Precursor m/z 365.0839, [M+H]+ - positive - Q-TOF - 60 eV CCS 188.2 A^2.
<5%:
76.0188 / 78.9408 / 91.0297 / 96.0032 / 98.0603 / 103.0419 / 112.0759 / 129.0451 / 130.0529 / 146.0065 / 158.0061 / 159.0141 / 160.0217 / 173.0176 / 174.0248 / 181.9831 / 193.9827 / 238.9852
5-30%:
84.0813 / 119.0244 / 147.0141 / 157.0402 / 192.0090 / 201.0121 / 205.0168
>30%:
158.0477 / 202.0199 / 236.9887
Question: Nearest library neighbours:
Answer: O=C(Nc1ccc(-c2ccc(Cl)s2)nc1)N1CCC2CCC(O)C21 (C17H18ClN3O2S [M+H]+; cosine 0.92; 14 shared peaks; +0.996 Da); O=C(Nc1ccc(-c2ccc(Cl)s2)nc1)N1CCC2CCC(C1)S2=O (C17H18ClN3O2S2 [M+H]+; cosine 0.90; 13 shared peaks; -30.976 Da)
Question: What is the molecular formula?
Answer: C16H17ClN4O2S
Question: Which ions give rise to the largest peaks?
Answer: 236.9887 C10H6ClN2OS+; 201.0121 C10H5N2OS+; 119.0244 C6H3N2O+
Question: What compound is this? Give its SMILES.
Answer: CN(C(=O)Nc1ccc(-c2ccc(Cl)s2)nc1)C1CC(C(N)=O)C1
